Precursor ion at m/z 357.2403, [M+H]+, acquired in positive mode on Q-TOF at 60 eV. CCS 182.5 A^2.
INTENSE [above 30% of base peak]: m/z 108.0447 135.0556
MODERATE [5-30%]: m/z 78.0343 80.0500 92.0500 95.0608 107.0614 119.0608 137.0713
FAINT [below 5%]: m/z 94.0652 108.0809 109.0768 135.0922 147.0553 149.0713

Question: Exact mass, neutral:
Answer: 356.2325
Question: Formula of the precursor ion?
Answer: C19H29N6O+
Question: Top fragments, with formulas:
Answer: 137.0713 C7H9N2O+; 135.0556 C7H7N2O+; 108.0447 C6H6NO+; 107.0614 C6H7N2+; 95.0608 C5H7N2+; 92.0500 C6H6N+; 80.0500 C5H6N+; 78.0343 C5H4N+
Question: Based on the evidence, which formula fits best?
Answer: C19H28N6O
Question: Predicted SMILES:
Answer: C1(c2cnn(C)c2)C(CN(C)c2ncccc2C(=O)NC)CCCN1C
